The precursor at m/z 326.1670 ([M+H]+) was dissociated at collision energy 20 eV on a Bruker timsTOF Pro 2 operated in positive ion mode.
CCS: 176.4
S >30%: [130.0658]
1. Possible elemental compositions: C19H20FN3O (+2.1 ppm), C13H22F3N3O3 (-4.9 ppm), C14H26F2NO3P (-6.5 ppm); 30 CHNOPSFCl formulas within 10 ppm
2. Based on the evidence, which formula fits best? C19H20FN3O
3. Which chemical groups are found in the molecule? amide; tertiary amine; benzene ring; indole; aryl fluoride
4. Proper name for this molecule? 2-{ethyl[(1H-indol-5-yl)methyl]amino}-N-(3-fluorophenyl)acetamide
5. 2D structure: N(CC)(CC(=O)Nc1cccc(F)c1)Cc1ccc2[nH]ccc2c1
